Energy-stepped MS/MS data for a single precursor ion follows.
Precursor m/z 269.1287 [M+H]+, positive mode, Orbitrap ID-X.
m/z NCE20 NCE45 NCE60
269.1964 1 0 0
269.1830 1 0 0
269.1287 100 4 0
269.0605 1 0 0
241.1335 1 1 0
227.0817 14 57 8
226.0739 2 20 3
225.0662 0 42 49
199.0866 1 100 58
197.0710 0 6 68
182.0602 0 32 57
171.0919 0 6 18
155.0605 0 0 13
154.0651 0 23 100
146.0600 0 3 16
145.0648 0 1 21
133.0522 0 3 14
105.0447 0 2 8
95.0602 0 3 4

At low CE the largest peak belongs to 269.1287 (C16H17N2O2+); by high CE, 154.0651 (C11H8N+) is largest.
{"fragments": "227.0817 C13H11N2O2+, 226.0739 C13H10N2O2+, 225.0662 C13H9N2O2+, 199.0866 C12H11N2O+, 197.0710 C12H9N2O+, 182.0602 C12H8NO+, 171.0919 C11H11N2+, 155.0605 C10H7N2+", "formula": "C16H16N2O2", "smiles": "CC(C)Oc1ccccc1-c1cnc2c(c1)CC(=O)N2"}
